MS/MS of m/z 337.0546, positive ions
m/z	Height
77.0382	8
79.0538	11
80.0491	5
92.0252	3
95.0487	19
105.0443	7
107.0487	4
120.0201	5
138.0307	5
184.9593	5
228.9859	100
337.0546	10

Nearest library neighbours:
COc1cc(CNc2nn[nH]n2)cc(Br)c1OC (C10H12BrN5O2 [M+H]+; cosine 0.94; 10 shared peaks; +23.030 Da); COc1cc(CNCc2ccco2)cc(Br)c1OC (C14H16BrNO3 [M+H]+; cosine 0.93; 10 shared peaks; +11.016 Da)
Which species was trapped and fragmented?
[M+H]+
Formula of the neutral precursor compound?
C15H17BrN2O2
What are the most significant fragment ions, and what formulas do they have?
228.9859 C9H10BrO2+, 184.9593 C7H6BrO+, 105.0443 C6H5N2+, 80.0491 C5H6N+, 77.0382 C6H5+
Resolved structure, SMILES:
COc1cc(CNCc2ccncc2)cc(Br)c1OC
So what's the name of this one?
N-(3-bromo-4,5-dimethoxybenzyl)-N-(4-pyridinylmethyl)amine
Instrument:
Orbitrap ID-X
CE:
merged NCE 20/30/60
